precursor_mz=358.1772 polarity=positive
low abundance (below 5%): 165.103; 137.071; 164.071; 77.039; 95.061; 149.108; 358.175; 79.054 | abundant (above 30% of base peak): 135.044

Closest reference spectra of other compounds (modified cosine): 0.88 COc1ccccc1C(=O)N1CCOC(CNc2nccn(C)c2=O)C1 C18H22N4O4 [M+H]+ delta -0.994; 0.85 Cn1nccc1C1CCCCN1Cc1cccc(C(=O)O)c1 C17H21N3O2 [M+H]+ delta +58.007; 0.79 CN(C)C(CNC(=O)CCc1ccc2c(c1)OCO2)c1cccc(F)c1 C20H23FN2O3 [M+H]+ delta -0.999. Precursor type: [M+H]+. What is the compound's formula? C19H23N3O4. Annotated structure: C1CCC(C(=O)N(C)Cc2ccc3c(c2)OCO3)C(c2ccnn2C)O1. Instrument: Bruker timsTOF Pro 2. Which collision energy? 40 eV. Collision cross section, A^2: 175.6.
